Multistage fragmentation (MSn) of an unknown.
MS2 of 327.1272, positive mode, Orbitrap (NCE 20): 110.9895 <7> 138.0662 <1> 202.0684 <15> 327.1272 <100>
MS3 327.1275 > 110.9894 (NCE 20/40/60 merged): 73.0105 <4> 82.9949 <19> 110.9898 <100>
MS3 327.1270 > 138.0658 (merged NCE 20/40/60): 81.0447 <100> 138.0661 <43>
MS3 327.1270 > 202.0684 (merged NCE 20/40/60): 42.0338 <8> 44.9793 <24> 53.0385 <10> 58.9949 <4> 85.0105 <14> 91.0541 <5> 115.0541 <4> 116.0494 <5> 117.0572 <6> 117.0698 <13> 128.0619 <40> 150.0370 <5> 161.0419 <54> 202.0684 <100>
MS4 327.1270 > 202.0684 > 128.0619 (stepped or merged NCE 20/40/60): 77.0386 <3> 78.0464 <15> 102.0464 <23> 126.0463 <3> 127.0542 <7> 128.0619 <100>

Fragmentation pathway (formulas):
C17H19N4OS+ -(C12H16N4)-> C5H3OS+
ADDUCT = [M+H]+
FORMULA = C17H18N4OS
NAME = 3-{3-ETHYL-3H-IMIDAZO[4,5-B]PYRIDIN-2-YL}-1-(THIOPHENE-3-CARBONYL)PYRROLIDINE
SMILES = CCn1c(C2CCN(C(=O)c3ccsc3)C2)nc2cccnc21
